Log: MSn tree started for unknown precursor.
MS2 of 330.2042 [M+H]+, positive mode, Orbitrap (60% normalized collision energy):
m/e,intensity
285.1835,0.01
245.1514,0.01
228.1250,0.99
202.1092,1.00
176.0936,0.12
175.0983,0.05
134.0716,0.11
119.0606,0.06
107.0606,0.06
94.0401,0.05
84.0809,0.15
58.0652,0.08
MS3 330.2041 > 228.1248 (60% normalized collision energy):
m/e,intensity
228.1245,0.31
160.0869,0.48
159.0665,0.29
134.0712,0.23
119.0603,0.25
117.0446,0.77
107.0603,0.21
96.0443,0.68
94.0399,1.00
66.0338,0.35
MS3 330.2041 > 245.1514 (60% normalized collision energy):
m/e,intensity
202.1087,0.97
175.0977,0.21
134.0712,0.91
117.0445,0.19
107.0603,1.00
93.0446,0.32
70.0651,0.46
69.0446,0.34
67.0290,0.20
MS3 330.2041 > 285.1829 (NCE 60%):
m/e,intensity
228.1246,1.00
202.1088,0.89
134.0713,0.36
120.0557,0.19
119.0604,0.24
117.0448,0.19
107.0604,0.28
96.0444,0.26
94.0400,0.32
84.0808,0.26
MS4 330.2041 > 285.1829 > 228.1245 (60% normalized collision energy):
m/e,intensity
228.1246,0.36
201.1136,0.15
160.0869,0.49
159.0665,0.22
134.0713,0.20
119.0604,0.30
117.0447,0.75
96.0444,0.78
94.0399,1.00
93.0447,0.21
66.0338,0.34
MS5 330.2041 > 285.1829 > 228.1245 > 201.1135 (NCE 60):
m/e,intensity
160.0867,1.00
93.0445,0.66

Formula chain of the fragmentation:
C16H24N7O+ -(C4H10N2O)-> C12H14N5+
C16H24N7O+ -(C4H7NO)-> C12H17N6+
C16H24N7O+ -(CH3NO)-> C15H21N6+ -(C3H7N)-> C12H14N5+ -(CHN)-> C11H13N4+
1. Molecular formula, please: C16H23N7O
2. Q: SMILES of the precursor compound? Cc1cc(-n2cccn2)nc(N2CCN(C(C)(C)C(N)=O)CC2)n1
